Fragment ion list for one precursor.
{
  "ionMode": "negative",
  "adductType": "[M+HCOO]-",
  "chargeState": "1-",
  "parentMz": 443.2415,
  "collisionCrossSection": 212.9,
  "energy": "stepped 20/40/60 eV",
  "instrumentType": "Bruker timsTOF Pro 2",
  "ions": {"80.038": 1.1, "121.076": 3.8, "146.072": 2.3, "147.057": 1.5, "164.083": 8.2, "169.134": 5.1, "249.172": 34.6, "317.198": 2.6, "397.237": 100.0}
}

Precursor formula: C22H31N6O4-. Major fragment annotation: 397.237 C21H29N6O2-; 249.172 C13H21N4O-; 169.134 C9H17N2O-; 164.083 C8H10N3O-; 121.076 C7H9N2-. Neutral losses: CH2O2 (formic acid from the adduct) to 397.237. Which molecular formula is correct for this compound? C21H30N6O2. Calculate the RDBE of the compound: 10. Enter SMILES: CC(C)C(CNC(=O)C1CCn2cncc2C1)NC(=O)C1CCn2cncc2C1.
